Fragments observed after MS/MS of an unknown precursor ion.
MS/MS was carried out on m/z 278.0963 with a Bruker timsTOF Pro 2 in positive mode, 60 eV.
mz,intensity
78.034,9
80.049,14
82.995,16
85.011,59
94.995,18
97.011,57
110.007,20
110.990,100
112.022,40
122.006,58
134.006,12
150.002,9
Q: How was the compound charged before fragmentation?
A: [M+H]+
Q: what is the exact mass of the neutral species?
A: 277.0885
Q: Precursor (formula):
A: C13H16N3O2S+
Q: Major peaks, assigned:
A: 150.002 C7H4NOS+; 134.006 C7H4NS+; 122.006 C6H4NS+; 85.011 C4H5S+; 82.995 C4H3S+; 80.049 C5H6N+; 78.034 C5H4N+
Q: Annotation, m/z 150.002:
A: C7H4NOS+
Q: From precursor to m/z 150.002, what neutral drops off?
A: C6H12N2O
Q: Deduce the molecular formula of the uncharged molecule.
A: C13H15N3O2S
Q: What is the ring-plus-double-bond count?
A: 8
Q: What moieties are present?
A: urea, thiophene
Q: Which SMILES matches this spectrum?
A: CN(CC1CC1)C(=O)Nc1cc(-c2cccs2)on1
